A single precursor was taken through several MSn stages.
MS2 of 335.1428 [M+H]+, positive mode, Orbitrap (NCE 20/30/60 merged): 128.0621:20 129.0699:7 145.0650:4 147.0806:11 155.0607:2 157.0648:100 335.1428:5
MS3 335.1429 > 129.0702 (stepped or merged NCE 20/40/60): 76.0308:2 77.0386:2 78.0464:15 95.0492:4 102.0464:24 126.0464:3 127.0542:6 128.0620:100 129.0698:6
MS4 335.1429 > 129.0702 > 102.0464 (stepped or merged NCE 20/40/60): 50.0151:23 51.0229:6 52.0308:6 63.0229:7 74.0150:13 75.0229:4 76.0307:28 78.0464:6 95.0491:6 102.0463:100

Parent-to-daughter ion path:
C17H23N2O3S+ -(C7H14N2O3S)-> C10H9+ -(C2H3)-> C8H6+
1. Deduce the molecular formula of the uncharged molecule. C17H22N2O3S
2. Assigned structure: C1=Cc2ccc(C(=O)N3CCC(S(=O)(=O)NC)CC3)cc2CC1
